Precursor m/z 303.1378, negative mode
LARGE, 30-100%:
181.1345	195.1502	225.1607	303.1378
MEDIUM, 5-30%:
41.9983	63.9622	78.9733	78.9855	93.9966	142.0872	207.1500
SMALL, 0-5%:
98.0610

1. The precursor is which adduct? [M-H]-
2. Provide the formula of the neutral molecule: C13H24N2O4S
3. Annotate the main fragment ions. 225.1607 C12H21N2O2-, 195.1502 C11H19N2O-, 181.1345 C10H17N2O-
4. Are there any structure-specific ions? 41.9983 = cyanate
5. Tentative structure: CC1CC(C(=O)NC2CCCN(S(C)(=O)=O)C2)CCO1
6. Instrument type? Orbitrap ID-X, MSn scans merged into one pseudo-MS2
7. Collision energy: stepped or merged NCE 20/40/45/60
